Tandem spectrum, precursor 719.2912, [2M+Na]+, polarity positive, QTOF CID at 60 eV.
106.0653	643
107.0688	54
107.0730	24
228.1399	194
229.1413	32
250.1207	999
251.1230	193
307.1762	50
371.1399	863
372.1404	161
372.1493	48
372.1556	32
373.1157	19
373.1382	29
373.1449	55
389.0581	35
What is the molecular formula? C18H24N2O3S
In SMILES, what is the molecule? C=CCNS(=O)(=O)Cc1ccc(NC(=O)C2CC3CCC2C3)cc1
